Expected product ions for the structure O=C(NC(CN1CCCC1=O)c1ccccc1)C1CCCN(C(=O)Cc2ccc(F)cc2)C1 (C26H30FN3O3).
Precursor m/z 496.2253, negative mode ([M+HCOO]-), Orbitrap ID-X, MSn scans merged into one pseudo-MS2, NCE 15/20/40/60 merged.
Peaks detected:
intense, >30%	84.045 [C4H6NO-] / 229.135 [C14H17N2O-] / 314.187 [C18H24N3O2-] / 450.220 [C26H29FN3O3-]
moderate, 5-30%	44.998 / 57.034 [C3H5O-] / 118.066 [C8H8N-] / 126.092 [C7H12NO-]
faint, <5%	41.998 [CNO-] / 56.050 [C3H6N-] / 83.050 [C5H7O-] / 127.088 [C6H11N2O-] / 135.025 [C8H4FO-] / 216.127 [C13H16N2O-]
